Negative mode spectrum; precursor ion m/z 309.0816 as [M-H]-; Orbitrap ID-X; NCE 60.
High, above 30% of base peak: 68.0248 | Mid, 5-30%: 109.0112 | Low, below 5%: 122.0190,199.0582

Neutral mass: 310.0888
Determine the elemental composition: C16H14N4OS
Give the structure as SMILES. O=C(Nn1cnnc1)C(Sc1ccccc1)c1ccccc1
